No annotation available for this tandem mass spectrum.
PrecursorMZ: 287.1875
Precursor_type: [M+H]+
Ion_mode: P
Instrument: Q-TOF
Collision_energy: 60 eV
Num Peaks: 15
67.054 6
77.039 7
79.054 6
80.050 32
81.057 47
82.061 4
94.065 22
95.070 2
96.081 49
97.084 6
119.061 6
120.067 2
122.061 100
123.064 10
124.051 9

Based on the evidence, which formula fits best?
C16H22N4O
Putative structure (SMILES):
Cc1cc(NC(=O)c2ccc(C)n2C)nn1C(C)C1CC1
